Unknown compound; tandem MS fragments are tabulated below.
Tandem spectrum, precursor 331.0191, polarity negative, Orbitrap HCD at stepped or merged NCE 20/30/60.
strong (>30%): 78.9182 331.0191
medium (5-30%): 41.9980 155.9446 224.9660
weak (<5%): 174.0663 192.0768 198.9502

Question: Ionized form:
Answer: [M-H]-
Question: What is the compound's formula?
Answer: C14H13BrN4O
Question: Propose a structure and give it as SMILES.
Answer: O=C(NC1CN(c2ccccn2)C1)c1cncc(Br)c1
Question: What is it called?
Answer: 5-bromo-N-[1-(pyridin-2-yl)azetidin-3-yl]pyridine-3-carboxamide
